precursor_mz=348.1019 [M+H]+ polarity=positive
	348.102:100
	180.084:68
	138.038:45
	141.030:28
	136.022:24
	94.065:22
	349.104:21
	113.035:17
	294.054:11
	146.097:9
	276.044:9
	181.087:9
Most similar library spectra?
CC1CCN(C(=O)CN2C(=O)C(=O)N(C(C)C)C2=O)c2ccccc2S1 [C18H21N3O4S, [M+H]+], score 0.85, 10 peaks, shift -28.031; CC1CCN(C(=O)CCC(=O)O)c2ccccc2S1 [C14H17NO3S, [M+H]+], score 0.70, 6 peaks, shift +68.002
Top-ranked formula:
C16H17N3O4S
Structure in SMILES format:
CC1CCN(C(=O)CN2C(=O)C(=O)N(C)C2=O)c2ccccc2S1
Which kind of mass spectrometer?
Bruker timsTOF Pro 2
CE:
stepped 20/40/60 eV
CCS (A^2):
173.2
